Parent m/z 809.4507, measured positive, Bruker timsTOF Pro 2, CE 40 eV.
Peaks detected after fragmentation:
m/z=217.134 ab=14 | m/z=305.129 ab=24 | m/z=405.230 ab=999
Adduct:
[2M+H]+
Label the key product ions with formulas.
405.230 C24H29N4O2+
What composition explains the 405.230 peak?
C24H29N4O2+
Elemental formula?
C24H28N4O2
Calc. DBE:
13
Annotation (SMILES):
C(c1ccc(C(=O)N2CCC3(C2)C(=O)Nc2ccccc23)cc1)N1CCN(C)CC1
Compound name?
1'-{4-[(4-methylpiperazin-1-yl)methyl]benzoyl}-1,2-dihydrospiro[indole-3,3'-pyrrolidin]-2-one
